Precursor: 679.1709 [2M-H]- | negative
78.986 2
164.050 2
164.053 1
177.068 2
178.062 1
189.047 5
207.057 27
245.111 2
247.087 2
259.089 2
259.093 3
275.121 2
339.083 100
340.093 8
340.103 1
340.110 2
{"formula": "C15H17FN2O4S", "groups": "amide; lactam; sulfone; benzene ring; aryl fluoride", "smiles": "CC1(NC(=O)c2cc3c(cc2F)NC(=O)CC3)CCS(=O)(=O)C1", "instrument": "Bruker timsTOF Pro 2", "collision_energy": "60 eV", "ccs": "244.6"}
